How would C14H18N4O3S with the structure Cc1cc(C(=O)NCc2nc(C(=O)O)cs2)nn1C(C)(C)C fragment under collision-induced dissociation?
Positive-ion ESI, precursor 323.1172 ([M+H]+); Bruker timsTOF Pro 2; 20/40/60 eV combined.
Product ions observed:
109.0398; 100 (C5H5N2O+)
141.0118; 6 (C5H5N2OS+)
141.9966; 13 (C5H4NO2S+)
205.0547; 5 (C9H9N4S+)
221.0499; 5 (C9H9N4OS+)
231.0349; 7 (C10H7N4OS+)
249.0446; 37 (C10H9N4O2S+)
267.0551; 63 (C10H11N4O3S+)
CCS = 180.8
